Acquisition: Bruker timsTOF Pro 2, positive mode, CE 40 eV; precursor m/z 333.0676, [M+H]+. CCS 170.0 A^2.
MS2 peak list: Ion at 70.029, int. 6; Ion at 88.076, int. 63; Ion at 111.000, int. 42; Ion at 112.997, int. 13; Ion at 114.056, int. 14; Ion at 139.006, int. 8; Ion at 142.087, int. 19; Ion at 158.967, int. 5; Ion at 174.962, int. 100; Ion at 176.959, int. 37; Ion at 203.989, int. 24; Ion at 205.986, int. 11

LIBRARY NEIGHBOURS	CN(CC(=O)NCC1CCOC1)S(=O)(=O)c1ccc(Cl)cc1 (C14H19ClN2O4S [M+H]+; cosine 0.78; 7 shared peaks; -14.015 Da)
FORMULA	C13H17ClN2O4S
SMILES	O=C(CCNS(=O)(=O)c1ccccc1Cl)N1CCOCC1
